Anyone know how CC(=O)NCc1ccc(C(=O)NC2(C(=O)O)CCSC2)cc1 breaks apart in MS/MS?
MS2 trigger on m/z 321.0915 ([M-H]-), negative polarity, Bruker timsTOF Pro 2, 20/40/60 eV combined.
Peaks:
strong (>30%): 231.114 [C13H15N2O2-]
medium (5-30%): 148.077 [C9H10NO-] 190.088 [C11H12NO2-] 321.092 [C15H17N2O4S-]
weak (<5%): 277.102 [C14H17N2O2S-]
CCS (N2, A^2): 187.0
